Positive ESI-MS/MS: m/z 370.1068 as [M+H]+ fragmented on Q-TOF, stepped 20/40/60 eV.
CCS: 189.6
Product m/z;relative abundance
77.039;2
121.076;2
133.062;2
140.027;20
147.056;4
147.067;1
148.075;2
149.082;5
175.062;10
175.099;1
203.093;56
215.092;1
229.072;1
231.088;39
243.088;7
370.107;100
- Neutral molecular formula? C18H16ClN5O2
- Annotated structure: Cc1n[nH]c2ncc(NC(=O)C3CC(=O)N(c4ccccc4Cl)C3)cc12
- Common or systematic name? 1-(2-chlorophenyl)-N-{3-methyl-1H-pyrazolo[3,4-b]pyridin-5-yl}-5-oxopyrrolidine-3-carboxamide
